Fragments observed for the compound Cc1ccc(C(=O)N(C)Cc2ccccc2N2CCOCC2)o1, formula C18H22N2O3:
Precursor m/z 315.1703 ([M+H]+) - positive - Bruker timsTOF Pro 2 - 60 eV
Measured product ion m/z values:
91.054(650) C7H7+
117.058(309) C8H7N+
118.065(1000) C8H8N+
120.081(385) C8H10N+
130.066(248) C9H8N+
131.073(315) C9H9N+
146.097(250) C10H12N+
148.113(266) C10H14N+
CCS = 171.3
